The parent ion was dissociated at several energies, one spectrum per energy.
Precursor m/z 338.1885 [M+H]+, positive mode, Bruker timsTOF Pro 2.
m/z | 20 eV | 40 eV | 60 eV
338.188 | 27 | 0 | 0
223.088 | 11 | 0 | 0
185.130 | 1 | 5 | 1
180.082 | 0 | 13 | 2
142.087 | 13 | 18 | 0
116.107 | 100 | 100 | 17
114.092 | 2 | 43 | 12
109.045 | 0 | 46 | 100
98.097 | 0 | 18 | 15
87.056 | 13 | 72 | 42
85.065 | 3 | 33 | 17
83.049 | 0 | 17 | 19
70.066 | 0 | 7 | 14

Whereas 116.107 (C6H14NO+) is the most intense fragment under gentle conditions, 109.045 (C7H6F+) prevails under harsh ones.
Fragmentation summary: 223.088 C11H12FN2O2+, 180.082 C10H11FNO+, 142.087 C7H12NO2+, 116.107 C6H14NO+, 114.092 C6H12NO+, 109.045 C7H6F+, 98.097 C6H12N+, 87.056 C3H7N2O+
Which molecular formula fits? C17H24FN3O3
Structure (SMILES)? CN(CC1CCCO1)C(=O)NCCNC(=O)Cc1ccc(F)cc1
